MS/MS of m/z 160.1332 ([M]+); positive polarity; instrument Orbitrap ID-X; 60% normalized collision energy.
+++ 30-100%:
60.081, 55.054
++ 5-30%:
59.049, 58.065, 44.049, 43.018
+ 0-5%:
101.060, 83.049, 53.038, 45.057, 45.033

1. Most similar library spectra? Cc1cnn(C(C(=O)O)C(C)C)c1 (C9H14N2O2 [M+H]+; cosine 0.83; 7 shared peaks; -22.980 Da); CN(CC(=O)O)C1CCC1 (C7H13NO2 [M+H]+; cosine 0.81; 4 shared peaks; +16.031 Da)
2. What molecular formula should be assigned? C8H18NO2+
3. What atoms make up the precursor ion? C8H18NO2+
4. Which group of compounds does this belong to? Lipids and lipid-like molecules / Fatty Acyls
5. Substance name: delta-Valerobetaine
6. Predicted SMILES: C[N+](C)(C)CCCCC(=O)O
